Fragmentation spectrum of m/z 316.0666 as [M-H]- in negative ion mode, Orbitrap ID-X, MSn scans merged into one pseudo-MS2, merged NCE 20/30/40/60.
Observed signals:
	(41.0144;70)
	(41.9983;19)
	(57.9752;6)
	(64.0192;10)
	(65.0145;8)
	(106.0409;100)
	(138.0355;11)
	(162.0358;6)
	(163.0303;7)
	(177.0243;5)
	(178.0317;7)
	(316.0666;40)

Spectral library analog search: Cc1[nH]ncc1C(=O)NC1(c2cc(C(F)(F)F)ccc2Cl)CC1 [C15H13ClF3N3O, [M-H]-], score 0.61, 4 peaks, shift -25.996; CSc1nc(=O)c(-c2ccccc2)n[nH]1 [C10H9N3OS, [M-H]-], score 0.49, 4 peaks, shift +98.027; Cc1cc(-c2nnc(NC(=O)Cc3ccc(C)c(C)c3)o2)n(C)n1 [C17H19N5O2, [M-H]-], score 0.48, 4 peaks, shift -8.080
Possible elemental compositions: C11H10F3N5O3 (+1.0 ppm), C11H18F3NO2S2 (+2.4 ppm), C14H12FN5OS (-2.5 ppm), C9H21ClN3O3PS (+2.8 ppm); 26 CHNOPSFCl formulas within 5 ppm
Empirical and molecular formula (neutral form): C14H12FN5OS
Can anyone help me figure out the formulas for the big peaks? 106.0409 C5H4N3-, 65.0145 C3HN2-, 41.0144 CHN2-
Assigned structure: Cc1cc(N)nc(SCc2nnc(-c3ccc(F)cc3)o2)n1
